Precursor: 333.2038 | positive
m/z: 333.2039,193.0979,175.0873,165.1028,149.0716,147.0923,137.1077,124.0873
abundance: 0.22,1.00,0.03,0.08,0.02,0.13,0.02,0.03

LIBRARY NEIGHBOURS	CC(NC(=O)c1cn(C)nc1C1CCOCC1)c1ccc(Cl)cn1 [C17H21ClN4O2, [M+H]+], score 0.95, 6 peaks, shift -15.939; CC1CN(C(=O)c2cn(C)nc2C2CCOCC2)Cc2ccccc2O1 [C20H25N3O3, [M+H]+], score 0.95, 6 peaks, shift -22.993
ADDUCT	[M+H]+
NEUTRAL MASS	332.1961
FORMULA	C16H24N6O2
PRECURSOR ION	C16H25N6O2+
FRAGMENTS	193.0979 C10H13N2O2+; 165.1028 C9H13N2O+; 147.0923 C9H11N2+
SMILES	CCc1nc(C(C)NC(=O)c2cn(C)nc2C2CCOCC2)n[nH]1
INSTRUMENT	Bruker timsTOF Pro 2
COLLISION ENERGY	20 eV
CCS	184.0
